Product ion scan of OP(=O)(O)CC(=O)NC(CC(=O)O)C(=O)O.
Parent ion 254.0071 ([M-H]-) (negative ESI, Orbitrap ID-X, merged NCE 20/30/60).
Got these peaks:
**INTENSE (30-100%)** 78.9586 / 137.9958 / 132.0298
**MODERATE (5-30%)** 138.9799 / 254.0064 / 88.0400 / 235.9959 / 96.9693 / 95.9852 / 120.9692
**FAINT (0-5%)** 94.9899 / 76.9794 / 115.0033 / 71.0134
